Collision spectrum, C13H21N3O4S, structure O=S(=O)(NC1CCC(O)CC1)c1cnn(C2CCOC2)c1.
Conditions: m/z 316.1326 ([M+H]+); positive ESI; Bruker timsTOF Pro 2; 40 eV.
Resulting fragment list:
Big peaks (> 30 %): [201.034 / 148.018 / 130.991 / 81.071]
Mid-size peaks (5–30 %): [298.119 / 219.152 / 218.059 / 200.052 / 171.024 / 109.075 / 108.070 / 98.096 / 85.040 / 79.054 / 71.050 / 69.047]
Small peaks (≤ 5 %): [190.030 / 139.087 / 135.044 / 121.075]
